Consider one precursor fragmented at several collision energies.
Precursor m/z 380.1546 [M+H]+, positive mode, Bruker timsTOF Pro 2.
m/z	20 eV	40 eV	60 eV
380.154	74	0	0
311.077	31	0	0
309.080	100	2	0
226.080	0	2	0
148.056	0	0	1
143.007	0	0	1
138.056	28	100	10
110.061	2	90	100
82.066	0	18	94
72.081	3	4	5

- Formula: C19H23ClFN3O2
- Annotation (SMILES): CCc1nc(C)c(C(=O)NCC(c2c(F)cccc2Cl)N2CCCC2)o1
- Identified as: N-[2-(2-chloro-6-fluorophenyl)-2-(pyrrolidin-1-yl)ethyl]-2-ethyl-4-methyl-1,3-oxazole-5-carboxamide
